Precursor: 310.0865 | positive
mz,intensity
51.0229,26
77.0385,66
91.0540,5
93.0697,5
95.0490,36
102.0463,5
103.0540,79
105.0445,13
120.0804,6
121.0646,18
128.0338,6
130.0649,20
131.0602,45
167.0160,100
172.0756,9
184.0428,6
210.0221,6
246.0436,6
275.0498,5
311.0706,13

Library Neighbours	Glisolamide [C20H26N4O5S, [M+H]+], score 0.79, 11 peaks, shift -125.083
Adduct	[M+H]+
Candidate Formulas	C7H14F3N3O7 (+2.7 ppm), C13H15N3O4S (+2.9 ppm), C12H20ClNO4S (-3.0 ppm); 28 CHNOPSFCl formulas within 5 ppm
Formula	C13H15N3O4S
Smiles	Cc1cc(C(=O)NCCc2ccc(S(N)(=O)=O)cc2)no1
Instrument	Orbitrap ID-X, MSn scans merged into one pseudo-MS2
Collision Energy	merged NCE 20/30/40/60
